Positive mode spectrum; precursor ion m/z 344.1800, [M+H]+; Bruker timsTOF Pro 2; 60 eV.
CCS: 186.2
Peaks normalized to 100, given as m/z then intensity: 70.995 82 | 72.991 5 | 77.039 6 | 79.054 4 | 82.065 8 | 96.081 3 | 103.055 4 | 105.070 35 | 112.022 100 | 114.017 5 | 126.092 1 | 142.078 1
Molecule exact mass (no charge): 343.1718
Product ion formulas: 112.022 C5H6NS+, 105.070 C8H9+, 103.055 C8H7+, 82.065 C5H8N+, 79.054 C6H7+, 77.039 C6H5+
Any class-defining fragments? 77.039 = phenyl
Q: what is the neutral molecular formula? C19H25N3OS
What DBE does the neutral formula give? 9
Which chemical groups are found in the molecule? amide, tertiary amine, benzene ring, piperidine, thiazole
Best-matching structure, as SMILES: Cc1nc(CN2CCC(C(=O)NCc3ccccc3C)CC2)cs1
